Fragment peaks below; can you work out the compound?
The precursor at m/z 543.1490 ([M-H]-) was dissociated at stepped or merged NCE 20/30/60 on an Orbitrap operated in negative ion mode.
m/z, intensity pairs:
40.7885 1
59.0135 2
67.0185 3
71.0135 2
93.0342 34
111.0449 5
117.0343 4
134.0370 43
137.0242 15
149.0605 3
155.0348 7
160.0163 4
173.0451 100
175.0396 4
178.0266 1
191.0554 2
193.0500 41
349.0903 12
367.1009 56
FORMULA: C27H28O12
NAME: 4,5-Diferuloylquinic acid
SMILES: C1(OC(=O)C=Cc2ccc(O)c(OC)c2)C(O)CC(O)(C(=O)O)CC1OC(=O)C=Cc1ccc(O)c(OC)c1
MAIN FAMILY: Asteraceae
